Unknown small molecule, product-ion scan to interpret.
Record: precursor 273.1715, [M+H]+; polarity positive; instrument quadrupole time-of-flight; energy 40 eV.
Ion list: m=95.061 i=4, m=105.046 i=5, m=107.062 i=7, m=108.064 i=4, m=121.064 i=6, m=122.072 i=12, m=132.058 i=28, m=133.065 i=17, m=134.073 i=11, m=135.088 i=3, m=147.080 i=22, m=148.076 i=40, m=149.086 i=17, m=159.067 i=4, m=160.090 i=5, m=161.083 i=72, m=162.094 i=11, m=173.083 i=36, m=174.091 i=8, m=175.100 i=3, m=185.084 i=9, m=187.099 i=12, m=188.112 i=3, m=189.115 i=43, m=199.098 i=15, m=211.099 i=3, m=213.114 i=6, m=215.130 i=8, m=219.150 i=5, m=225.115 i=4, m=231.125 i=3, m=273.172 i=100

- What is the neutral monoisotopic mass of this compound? 272.1637
- Precursor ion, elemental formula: C15H21N4O+
- Peak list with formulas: 199.098 C11H11N4+; 189.115 C10H13N4+; 173.083 C9H9N4+; 161.083 C8H9N4+; 132.058 C7H6N3+
- What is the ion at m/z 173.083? C9H9N4+
- what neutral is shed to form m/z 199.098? C4H10O
- Elemental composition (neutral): C15H20N4O
- What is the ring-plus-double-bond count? 8
- Key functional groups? aniline nitrogen, pyridine, morpholine
- Enter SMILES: Cc1cc(N2CC(C)OC(C3CC3)C2)n2ncnc2c1
- Common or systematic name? 2-cyclopropyl-6-methyl-4-{7-methyl-[1,2,4]triazolo[1,5-a]pyridin-5-yl}morpholine
